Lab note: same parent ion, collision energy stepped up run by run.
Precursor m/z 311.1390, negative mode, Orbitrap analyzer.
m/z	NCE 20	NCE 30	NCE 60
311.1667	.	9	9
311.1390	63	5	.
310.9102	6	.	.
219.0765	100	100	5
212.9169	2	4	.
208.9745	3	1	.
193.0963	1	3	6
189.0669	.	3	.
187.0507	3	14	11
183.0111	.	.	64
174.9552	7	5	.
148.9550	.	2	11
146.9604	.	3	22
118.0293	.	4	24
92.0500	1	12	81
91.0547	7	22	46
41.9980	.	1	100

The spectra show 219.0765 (C11H11N2O3-) as the strongest signal at low energy, with 41.9980 (CNO-) taking its place at high energy.
Adduct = [M-H]-
Fragments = 219.0765 C11H11N2O3-; 187.0507 C10H7N2O2-; 118.0293 C7H4NO-; 92.0500 C6H6N-; 91.0547 C7H7-; 41.9980 CNO-
Formula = C18H20N2O3
Smiles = C(=O)(NCCOC)c1cccc(NC(=O)Cc2ccccc2)c1
Name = N-(2-methoxyethyl)-3-[(phenylacetyl)amino]benzamide
